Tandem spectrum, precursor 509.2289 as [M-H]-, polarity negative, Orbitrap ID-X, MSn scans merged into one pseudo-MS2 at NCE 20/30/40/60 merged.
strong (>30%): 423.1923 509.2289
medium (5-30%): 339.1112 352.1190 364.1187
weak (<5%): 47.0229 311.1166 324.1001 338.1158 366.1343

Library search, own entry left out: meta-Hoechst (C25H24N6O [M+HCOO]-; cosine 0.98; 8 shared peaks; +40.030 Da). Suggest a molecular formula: C29H30N6O3. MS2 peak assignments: 423.1923 C25H23N6O-, 364.1187 C22H14N5O-, 352.1190 C21H14N5O-. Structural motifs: carboxylic acid; tertiary amine; aniline nitrogen; benzene ring; piperazine; imidazole. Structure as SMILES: CN1CCN(c2ccc3nc(-c4ccc5nc(-c6cccc(OCCCC(=O)O)c6)[nH]c5c4)[nH]c3c2)CC1.
